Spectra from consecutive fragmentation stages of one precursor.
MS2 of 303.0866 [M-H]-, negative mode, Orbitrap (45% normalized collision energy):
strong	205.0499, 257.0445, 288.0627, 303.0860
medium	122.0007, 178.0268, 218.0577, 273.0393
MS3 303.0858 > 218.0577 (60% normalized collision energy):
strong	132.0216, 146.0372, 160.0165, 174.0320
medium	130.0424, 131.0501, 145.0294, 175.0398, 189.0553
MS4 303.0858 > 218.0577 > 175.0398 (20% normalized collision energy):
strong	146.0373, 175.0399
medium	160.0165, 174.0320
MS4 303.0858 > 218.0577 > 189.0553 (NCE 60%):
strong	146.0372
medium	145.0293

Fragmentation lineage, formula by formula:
C16H15O6- -(C4H5O2)-> C12H10O4- -(C2H3O)-> C10H7O3-
C16H15O6- -(C4H5O2)-> C12H10O4- -(CHO)-> C11H9O3-
formula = C16H16O6
name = 4-Hydroxy-2',6-dimethoxy-6'-methyl-3H,4'H-spiro[1-benzofuran-2,1'-cyclohex[2]ene]-3,4'-dione
smiles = COC1=CC(=O)CC(C)C12Oc1cc(OC)cc(O)c1C2=O
